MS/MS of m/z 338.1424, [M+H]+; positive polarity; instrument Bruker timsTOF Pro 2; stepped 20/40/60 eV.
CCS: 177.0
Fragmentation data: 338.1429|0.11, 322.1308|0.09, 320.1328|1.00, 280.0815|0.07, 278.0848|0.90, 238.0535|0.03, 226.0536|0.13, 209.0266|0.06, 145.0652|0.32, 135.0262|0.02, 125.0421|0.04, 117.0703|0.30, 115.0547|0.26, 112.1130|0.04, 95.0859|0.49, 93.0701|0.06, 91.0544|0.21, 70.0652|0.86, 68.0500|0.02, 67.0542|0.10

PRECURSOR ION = C17H24NO4S+
NEUTRAL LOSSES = H2O (water) to 320.1328
FORMULA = C17H23NO4S
SMILES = Cc1ccc2c(c1)CC(C(=O)N1CCCC1CC(C)O)S2(=O)=O
NAME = 2-[2-(2-hydroxypropyl)pyrrolidine-1-carbonyl]-5-methyl-2,3-dihydro-1lambda6-benzothiophene-1,1-dione
